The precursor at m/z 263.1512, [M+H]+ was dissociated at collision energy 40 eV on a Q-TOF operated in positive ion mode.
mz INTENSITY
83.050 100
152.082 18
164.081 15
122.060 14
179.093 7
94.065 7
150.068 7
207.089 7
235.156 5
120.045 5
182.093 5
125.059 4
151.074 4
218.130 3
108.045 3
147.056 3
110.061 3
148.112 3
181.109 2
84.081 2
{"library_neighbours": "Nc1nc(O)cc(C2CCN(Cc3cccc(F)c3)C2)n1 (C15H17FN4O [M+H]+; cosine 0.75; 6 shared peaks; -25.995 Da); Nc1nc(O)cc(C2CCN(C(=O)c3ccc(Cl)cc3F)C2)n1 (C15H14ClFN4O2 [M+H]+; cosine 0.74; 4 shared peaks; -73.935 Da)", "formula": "C13H18N4O2", "precursor_ion": "C13H19N4O2+", "smiles": "CC1(C(=O)N2CCC(c3cc(O)nc(N)n3)C2)CC1"}
